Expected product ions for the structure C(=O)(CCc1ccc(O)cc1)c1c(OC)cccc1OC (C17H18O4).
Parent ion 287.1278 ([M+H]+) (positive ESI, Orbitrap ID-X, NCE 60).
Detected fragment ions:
79.0538 6 C6H7+
95.0487 4 C6H7O+
103.0537 4 C8H7+
105.0694 13 C8H9+
107.0487 100 C7H7O+
135.0800 8 C9H11O+
163.0749 2 C10H11O2+
